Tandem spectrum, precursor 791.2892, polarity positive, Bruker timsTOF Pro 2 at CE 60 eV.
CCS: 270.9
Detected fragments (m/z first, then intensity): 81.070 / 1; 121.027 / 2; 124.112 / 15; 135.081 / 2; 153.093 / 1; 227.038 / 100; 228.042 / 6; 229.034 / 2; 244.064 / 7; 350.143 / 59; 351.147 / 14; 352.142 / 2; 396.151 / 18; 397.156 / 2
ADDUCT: [2M+H]+
NEUTRAL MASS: 395.1403
PRECURSOR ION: C38H51N2O12S2+
FRAGMENTS: 350.143 C18H24NO4S+, 244.064 C10H14NO4S+, 227.038 C10H11O4S+, 124.112 C8H14N+
FORMULA: C19H25NO6S
RDBE: 8
GROUPS: carboxylic acid, amide, sulfone, methoxy, benzene ring, pyrrolidine
SMILES: COCCS(=O)(=O)c1ccc(C(=O)N2C(C(=O)O)CC3CCCCC32)cc1
